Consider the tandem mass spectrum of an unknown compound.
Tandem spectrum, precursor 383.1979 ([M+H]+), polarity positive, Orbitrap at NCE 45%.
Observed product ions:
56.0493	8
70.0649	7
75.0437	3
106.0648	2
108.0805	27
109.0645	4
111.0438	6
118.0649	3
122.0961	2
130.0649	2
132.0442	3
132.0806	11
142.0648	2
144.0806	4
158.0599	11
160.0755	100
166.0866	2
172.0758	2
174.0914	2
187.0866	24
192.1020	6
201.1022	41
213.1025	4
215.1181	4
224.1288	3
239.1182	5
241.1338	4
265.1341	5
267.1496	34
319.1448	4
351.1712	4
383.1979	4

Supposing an [M+H]+ ion, M works out to 383.1979 - 1.0073 = 382.1906 Da.
A 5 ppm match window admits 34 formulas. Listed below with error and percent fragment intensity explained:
C19H27FN2O5 +0.6 ppm, 85%
C15H26N8O2S +1.8 ppm, 87%
C20H23FN6O -2.9 ppm, 93%
C22H26N2O4 +3.6 ppm, 99%
C22H27ClN4 -4.7 ppm, 90%
The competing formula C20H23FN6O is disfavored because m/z 192.1020, explained by C22H26N2O4 as C11H14NO2+, is not a subformula ion of it.
The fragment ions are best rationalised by C22H26N2O4 (delta +3.6 ppm, RDBE 11).
Going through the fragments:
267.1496 C17H19N2O+, loss of C5H8O3
201.1022 C12H13N2O+, loss of C10H14O3
187.0866 C11H11N2O+, loss of C11H16O3
160.0755 C10H10NO+, loss of C12H17NO3
108.0805 C7H10N+, loss of C15H17NO4
Bond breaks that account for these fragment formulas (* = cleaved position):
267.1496 *C1CC2N(CCC23C(=O)Nc2ccccc23)CC1C=C
187.0866 *C1N(*)CCC12C(=O)Nc1ccccc12
160.0755 *CCC1(*)C(=O)Nc2ccccc21
To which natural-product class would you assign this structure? Alkaloids > Tryptophan alkaloids > Simple oxindole alkaloids
So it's C=CC1CN2CCC3(C(=O)Nc4ccccc43)C2CC1C(=COC)C(=O)OC, which fits C22H26N2O4.
